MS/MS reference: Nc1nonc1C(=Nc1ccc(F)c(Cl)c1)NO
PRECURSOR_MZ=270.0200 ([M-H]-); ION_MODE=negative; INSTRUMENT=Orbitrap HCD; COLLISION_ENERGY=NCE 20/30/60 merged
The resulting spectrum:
strong (>30%): 41.9982 [CNO-] 128.9911 [C6H3ClF-] 144.9860 156.9861 168.9972 [C7H3ClFN2-] 270.0191 [C9H6ClFN5O2-]
medium (5-30%): 109.0092 125.0104 [C3HN4O2-] 133.0205 [C7H2FN2-] 184.9921 [C7H3ClFN2O-] 193.9923 [C8H2ClFN3-] 212.0029 227.9977 236.9980 [C9H3ClFN4O-]
weak (<5%): 153.9863 [C7H2ClFN-] 210.9951
